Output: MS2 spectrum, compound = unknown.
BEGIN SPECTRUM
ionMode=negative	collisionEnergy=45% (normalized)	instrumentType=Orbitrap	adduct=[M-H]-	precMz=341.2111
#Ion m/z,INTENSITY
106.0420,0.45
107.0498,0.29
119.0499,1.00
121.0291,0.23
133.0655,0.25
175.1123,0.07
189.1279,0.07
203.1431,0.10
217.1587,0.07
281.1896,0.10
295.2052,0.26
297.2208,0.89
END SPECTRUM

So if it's [M-H]-, the molecule itself is 341.2111 + 1.0073 = 342.2184 Da.
Searched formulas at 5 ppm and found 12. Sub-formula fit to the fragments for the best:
C16H31N4O2P -0.3 ppm, 100%
C17H31ClN4O -0.8 ppm, 70%
C15H27FN6O2 +1.2 ppm, 100%
C22H30O3 -3.3 ppm, 100%
Result: C22H30O3 (-3.3 ppm, RDBE 8). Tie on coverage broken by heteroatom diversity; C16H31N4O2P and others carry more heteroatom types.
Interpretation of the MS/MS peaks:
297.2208 C21H29O-, loss of carbon dioxide (CO2)
295.2052 C21H27O-, loss of formic acid (or H2O + CO) (CH2O2)
133.0655 C9H9O-, loss of C13H20O2
121.0291 C7H5O2-, loss of C15H24O
119.0499 C8H7O-, loss of C14H22O2
107.0498 C7H7O-, loss of C15H22O2
106.0420 C7H6O-, loss of C15H23O2
Bond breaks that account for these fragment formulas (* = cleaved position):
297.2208 *c1c(O)cccc1CCCCCCCC=CCC=CCC=C
295.2052 *c1c(O)cccc1CCCCCCCC=CCC=CCC=C
133.0655 *CCCc1cccc(O)c1*
119.0499 *CCc1cccc(O)c1*
Which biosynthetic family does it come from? Polyketides > Aromatic polyketides > Catechols with side chains
From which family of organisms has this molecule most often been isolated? Anacardiaceae
The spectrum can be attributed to 2-Hydroxy-6-pentadeca-8,11,14-trienylbenzoic acid, C22H30O3, C=CCC=CCC=CCCCCCCCc1cccc(O)c1C(=O)O.
Note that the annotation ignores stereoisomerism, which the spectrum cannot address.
